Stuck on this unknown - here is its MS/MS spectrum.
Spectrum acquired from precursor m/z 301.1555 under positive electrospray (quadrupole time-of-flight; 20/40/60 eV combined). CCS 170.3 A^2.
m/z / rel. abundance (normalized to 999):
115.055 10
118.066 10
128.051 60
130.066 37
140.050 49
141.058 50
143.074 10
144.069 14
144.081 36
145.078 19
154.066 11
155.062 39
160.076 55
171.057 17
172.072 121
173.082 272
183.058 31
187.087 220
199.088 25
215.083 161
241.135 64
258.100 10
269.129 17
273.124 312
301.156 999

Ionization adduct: [M+H]+
Determine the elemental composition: C17H20N2O3
Assigned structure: c1cccc2c(CNC(=O)C3(OC)CCC3)cc(OC)nc12
